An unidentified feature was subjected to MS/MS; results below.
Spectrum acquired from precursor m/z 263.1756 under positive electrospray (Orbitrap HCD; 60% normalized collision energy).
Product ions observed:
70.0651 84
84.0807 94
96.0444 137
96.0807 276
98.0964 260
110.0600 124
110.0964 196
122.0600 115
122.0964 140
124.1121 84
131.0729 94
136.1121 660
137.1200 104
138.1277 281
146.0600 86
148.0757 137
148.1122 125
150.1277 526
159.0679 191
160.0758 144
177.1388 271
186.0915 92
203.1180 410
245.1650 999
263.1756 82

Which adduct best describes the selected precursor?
[M+H]+
Neutral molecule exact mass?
262.1681
Precursor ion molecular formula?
C15H23N2O2+
Fragment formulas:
245.1650 C15H21N2O+, 203.1180 C12H15N2O+, 150.1277 C10H16N+, 138.1277 C9H16N+, 136.1121 C9H14N+
What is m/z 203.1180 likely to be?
C12H15N2O+
Loss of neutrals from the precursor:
H2O (water) to 245.1650
What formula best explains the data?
C15H22N2O2
Compute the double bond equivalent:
6
Chemical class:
Matrine alkaloids
Where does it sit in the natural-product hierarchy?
Alkaloids > Lysine alkaloids > Quinolizidine alkaloids
Substructure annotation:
lactam; piperidine
Substance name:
Oxysophocarpine
SMILES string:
O=C1C=CCC2C3CCC[N+]4([O-])CCCC(CN12)C34
